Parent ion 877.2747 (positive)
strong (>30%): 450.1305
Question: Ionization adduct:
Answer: [2M+Na]+
Question: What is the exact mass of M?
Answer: 427.1413
Question: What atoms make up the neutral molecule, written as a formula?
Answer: C18H25N3O7S
Question: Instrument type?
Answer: Bruker timsTOF Pro 2
Question: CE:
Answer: 60 eV
Question: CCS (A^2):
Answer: 284.6
